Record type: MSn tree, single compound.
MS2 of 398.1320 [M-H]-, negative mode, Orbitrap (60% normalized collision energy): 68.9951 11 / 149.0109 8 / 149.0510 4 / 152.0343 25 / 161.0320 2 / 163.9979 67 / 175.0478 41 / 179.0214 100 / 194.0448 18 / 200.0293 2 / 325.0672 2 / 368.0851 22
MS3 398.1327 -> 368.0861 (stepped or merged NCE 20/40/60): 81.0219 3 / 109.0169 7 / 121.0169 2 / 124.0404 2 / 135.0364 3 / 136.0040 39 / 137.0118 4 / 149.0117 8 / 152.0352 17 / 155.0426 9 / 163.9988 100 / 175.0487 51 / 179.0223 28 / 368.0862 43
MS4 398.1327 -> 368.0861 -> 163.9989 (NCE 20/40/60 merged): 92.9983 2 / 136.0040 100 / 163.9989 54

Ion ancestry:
C18H19F3N3O4- -(C2H6)-> C16H13F3N3O4-
Formula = C18H20F3N3O4
Smiles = COc1cc(NC(=O)Cn2nc(C(F)(F)F)c3c2CCC3)cc(OC)c1OC
